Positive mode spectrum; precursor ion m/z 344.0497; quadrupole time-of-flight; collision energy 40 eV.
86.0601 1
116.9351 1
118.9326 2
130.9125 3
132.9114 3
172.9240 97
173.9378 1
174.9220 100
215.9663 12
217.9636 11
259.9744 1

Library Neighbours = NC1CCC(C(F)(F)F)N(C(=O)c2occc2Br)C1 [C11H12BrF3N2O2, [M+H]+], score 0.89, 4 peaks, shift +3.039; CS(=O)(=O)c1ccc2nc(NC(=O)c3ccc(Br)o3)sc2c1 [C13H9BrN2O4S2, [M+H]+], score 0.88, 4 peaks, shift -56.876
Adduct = [M+H]+
Neutral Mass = 343.0419
Formula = C14H18BrNO4
Smiles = O=C(c1ccoc1Br)N1CCOCC1C1CCCC1O
